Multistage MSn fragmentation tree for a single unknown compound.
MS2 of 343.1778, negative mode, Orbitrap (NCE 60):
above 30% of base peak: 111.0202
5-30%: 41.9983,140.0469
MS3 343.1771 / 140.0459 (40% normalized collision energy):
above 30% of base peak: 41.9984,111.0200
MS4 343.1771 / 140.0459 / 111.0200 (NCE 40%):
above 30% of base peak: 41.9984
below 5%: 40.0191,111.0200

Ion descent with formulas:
C18H23N4O3-, minus C13H17NO gives C5H6N3O2-, minus CH3N gives C4H3N2O2-
1. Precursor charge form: [M-H]-
2. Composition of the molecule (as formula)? C18H24N4O3
3. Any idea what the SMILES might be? CCc1ccc(C(NC(=O)N2CC3(C2)NC(=O)NC3=O)C(C)C)cc1
